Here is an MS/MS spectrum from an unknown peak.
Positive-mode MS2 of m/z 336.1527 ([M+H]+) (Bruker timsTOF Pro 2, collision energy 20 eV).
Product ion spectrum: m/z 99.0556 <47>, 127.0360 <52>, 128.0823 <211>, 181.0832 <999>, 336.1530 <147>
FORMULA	C17H19F2N3O2
SMILES	C(C)c1nnc(CNC(=O)C2(c3cc(F)cc(F)c3)CCCC2)o1
NAME	1-(3,5-difluorophenyl)-N-[(5-ethyl-1,3,4-oxadiazol-2-yl)methyl]cyclopentane-1-carboxamide
